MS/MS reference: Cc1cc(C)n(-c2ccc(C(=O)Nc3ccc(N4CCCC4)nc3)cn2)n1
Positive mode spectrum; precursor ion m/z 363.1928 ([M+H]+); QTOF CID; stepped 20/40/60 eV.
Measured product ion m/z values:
#m/e	rel_int	ion
363.1935	100	C20H23N6O+
361.1771	8
322.1547	4	C17H18N6O+
321.1458	12	C17H17N6O+
200.0823	22	C11H10N3O+
190.0982	2	C10H12N3O+
173.0936	4
172.0844	2
148.0515	2	C7H6N3O+
136.0997	2	C8H12N2+
131.0627	3
95.0607	12	C5H7N2+
CCS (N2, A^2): 203.0
